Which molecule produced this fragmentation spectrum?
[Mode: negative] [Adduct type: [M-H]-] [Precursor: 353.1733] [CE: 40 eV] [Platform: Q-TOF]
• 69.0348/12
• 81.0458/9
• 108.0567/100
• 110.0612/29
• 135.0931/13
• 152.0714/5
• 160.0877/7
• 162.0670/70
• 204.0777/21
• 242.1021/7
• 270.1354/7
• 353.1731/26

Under [M-H]-, neutral M equals 353.1733 + 1.0073 = 354.1806 Da.
Tolerance 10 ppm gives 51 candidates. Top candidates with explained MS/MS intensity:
C18H22N6O2 +0.4 ppm, 100%
C17H26N2O6 +4.2 ppm, 100%
C16H27N4O3P -4.2 ppm, 97%
C16H21F3N6 +7.3 ppm, 98%
Coverage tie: C18H22N6O2 and C17H26N2O6. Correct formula C18H22N6O2, mass error +0.4 ppm, RDBE 11.
Peak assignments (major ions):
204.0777 C10H10N3O2-, loss of C8H11N3
162.0670 C8H8N3O-, loss of C10H13N3O
135.0931 C8H11N2-, loss of C10H10N4O2
110.0612 C6H8NO-, loss of C12H13N5O
108.0567 C5H6N3-, loss of C13H15N3O2
The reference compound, c1nc(C)ncc1NC(=O)C1CCC(=O)N(C2CC2)C1c1nccn1C, has the formula C18H22N6O2.
Record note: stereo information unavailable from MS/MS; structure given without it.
